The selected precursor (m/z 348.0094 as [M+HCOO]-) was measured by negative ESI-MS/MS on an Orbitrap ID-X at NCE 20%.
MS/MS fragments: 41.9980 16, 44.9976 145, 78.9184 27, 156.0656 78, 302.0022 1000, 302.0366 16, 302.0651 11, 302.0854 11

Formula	C11H14BrNO4
Smiles	O=C(NCC1(O)CCOCC1)c1ccc(Br)o1
